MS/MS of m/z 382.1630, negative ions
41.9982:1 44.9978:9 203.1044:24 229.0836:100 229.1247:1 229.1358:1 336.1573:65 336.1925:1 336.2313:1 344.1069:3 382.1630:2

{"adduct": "[M+HCOO]-", "candidate_formulas": "C17H27N3S2 (+0.5 ppm), C17H19N7O (-0.9 ppm), C14H20FN7O2 (-4.3 ppm); 17 CHNOPSFCl formulas within 5 ppm", "formula": "C17H19N7O", "neutral_losses": "CH2O2 (formic acid from the adduct) to 336.1573", "rdbe": "12", "name": "1-(2-((6-(1H-pyrazol-1-yl)pyridazin-3-yl)amino)ethyl)-3-(p-tolyl)urea", "smiles": "N(C(=O)NCCNc1ccc(-n2cccn2)nn1)c1ccc(C)cc1", "instrument": "Orbitrap ID-X", "collision_energy": "NCE 15%"}
